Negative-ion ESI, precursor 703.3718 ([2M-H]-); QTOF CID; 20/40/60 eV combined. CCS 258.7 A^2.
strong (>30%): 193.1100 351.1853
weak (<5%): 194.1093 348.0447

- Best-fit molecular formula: C20H24N4O2
- Annotated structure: Cc1ccc(C=CCC(=O)N2CCCCC2c2[nH]ncc2C(N)=O)cc1
